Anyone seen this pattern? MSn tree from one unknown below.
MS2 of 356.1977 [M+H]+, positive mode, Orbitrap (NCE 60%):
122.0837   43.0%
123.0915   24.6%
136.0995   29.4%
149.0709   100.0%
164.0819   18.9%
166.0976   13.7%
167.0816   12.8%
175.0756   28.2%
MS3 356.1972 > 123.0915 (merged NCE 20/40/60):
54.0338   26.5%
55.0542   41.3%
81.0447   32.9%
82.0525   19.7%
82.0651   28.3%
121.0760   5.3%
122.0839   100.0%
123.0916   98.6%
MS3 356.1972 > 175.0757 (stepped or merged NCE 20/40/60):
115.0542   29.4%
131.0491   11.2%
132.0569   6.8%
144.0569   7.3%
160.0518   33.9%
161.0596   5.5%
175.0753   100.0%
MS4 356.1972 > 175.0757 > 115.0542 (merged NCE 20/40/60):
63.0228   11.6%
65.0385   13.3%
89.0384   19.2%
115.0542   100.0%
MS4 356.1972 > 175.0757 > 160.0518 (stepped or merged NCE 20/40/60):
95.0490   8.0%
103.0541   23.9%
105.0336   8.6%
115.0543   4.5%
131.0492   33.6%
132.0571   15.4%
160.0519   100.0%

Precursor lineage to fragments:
C20H26N3O3+ -(C13H15NO3)-> C7H11N2+
C20H26N3O3+ -(C9H15N3O)-> C11H11O2+ -(C2H4O2)-> C9H7+
C20H26N3O3+ -(C9H15N3O)-> C11H11O2+ -(CH3)-> C10H8O2+
What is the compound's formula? C20H25N3O3
Molecular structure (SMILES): COc1ccc(C2CCCN2C(=O)c2cnc3n2CCCC3)c(OC)c1
